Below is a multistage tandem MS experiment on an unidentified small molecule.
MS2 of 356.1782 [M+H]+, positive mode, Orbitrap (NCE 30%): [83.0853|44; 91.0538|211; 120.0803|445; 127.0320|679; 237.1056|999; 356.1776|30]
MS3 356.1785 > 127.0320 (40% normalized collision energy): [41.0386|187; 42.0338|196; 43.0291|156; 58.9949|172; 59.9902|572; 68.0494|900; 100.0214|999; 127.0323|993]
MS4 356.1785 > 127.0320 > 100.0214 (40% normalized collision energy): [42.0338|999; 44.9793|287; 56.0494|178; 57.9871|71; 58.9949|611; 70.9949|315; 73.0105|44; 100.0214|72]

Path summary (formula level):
C20H26N3OS+ -(C15H19NO)-> C5H7N2S+ -(CHN)-> C4H6NS+
- Anyone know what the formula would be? C20H25N3OS
- Putative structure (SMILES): C1CCC(C(=O)Nc2nc3c(s2)CN(Cc2ccccc2)CC3)CC1
- Identified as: N-{5-BENZYL-4H,5H,6H,7H-[1,3]THIAZOLO[5,4-C]PYRIDIN-2-YL}CYCLOHEXANECARBOXAMIDE
